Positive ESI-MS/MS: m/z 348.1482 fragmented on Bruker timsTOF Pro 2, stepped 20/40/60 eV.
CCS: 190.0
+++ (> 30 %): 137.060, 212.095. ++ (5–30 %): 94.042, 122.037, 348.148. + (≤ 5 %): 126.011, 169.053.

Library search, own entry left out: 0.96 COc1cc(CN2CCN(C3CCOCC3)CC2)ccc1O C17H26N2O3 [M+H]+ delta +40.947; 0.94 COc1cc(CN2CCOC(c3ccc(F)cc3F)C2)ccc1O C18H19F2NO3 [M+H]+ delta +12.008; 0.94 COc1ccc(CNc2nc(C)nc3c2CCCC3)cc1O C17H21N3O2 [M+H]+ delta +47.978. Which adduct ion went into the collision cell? [M+H]+. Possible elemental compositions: C10H24Cl2FN7O (+1.7 ppm), C18H22ClN3O2 (+2.5 ppm), C11H24F2N3O5P (-3.6 ppm), C15H22FNO7 (+8.3 ppm), C8H26ClN9S2 (-9.2 ppm); 65 CHNOPSFCl formulas within 10 ppm. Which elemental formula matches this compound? C18H22ClN3O2. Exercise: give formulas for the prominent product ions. 212.095 C10H15ClN3+; 137.060 C8H9O2+. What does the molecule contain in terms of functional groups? phenol; methoxy; tertiary amine; benzene ring; pyridine; piperazine; aryl chloride. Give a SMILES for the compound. COc1cc(CN2CCN(Cc3ccc(Cl)cn3)CC2)ccc1O.
